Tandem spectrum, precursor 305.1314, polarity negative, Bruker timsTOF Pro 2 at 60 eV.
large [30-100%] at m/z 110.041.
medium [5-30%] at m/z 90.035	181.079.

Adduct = [M-H]-
Formula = C16H19FN2O3
Rdbe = 8
Groups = amide; benzene ring; aryl fluoride
Smiles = CN(CC(=O)Nc1cccc(F)c1)C(=O)C1CC2CCC1O2
